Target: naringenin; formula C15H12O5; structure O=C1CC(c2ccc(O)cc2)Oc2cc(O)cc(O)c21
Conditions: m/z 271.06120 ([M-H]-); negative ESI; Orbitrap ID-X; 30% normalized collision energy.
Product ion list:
strong | 151.00317 [C7H3O4-]	119.04980 [C8H7O-]	271.06006 [C15H11O5-]
medium | 107.01341 [C6H3O2-]	93.03413 [C6H5O-]	177.01875 [C9H5O4-]	83.01339
weak | 169.01381
